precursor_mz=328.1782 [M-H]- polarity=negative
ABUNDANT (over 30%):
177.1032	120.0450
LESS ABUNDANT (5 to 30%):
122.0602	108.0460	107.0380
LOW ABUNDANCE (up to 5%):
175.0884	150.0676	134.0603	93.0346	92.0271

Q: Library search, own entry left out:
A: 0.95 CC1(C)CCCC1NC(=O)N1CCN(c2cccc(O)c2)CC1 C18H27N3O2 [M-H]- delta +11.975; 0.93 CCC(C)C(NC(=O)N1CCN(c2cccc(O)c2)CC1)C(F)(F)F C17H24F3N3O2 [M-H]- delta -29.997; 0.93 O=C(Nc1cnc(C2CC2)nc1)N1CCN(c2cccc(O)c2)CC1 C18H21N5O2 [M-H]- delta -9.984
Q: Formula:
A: C17H23N5O2
Q: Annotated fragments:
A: 177.1032 C10H13N2O-, 120.0450 C7H6NO-, 108.0460 C6H6NO-
Q: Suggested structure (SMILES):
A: Cc1nn(C)c(C)c1NC(=O)N1CCN(c2cccc(O)c2)CC1
Q: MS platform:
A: Bruker timsTOF Pro 2
Q: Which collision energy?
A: 40 eV
Q: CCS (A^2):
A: 187.2
